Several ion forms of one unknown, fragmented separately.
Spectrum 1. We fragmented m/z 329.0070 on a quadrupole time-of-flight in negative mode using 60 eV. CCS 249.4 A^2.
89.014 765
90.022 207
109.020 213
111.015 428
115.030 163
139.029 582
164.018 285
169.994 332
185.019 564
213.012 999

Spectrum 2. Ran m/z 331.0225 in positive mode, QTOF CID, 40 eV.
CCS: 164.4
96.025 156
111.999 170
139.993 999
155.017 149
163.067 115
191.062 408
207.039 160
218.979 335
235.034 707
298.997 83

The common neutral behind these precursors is 330.0143 from 329.0070 as [M-H]-; 330.0152 from 331.0225 as [M+H]+.
{"formula": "C12H11FN2O4S2", "fragments": "from the [M+H]+ precursor, 298.997 C11H8FN2O3S2+; 218.979 C7H7O4S2+; 96.025 C5H3FN+", "smiles": "COC(=O)c1scc(C)c1S(=O)(=O)Nc1ncccc1F"}
